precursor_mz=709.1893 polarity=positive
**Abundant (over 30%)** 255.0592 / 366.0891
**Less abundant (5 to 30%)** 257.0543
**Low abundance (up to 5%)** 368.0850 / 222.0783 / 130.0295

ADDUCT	[2M+Na]+
FORMULA	C17H17N3O3S
GROUPS	carbamate; benzene ring; thiophene
SMILES	CN(C)C(=O)OCCn1nc(-c2cccs2)c2ccccc2c1=O
NAME	2-[1-oxo-4-(thiophen-2-yl)-1,2-dihydrophthalazin-2-yl]ethyl N,N-dimethylcarbamate
INSTRUMENT	Bruker timsTOF Pro 2
COLLISION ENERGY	60 eV
CCS	263.2
